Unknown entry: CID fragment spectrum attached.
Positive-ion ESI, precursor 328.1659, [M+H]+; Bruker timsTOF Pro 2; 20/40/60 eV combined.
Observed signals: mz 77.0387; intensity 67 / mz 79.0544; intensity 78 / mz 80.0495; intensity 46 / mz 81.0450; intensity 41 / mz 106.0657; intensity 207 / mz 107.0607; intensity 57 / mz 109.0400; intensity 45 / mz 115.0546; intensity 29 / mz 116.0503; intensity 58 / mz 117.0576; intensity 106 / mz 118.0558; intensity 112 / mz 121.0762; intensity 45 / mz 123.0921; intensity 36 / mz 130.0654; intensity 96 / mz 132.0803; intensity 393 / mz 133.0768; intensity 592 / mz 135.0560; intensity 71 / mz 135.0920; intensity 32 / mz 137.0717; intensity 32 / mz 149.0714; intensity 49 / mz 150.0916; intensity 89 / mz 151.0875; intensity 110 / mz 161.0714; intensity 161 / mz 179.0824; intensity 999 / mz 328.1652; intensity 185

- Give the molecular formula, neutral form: C18H21N3O3
- 2D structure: O=C(c1c[nH]nc1C1CCOCC1)N1CC(CO)c2ccccc21
- Chemical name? {1-[3-(oxan-4-yl)-1H-pyrazole-4-carbonyl]-2,3-dihydro-1H-indol-3-yl}methanol
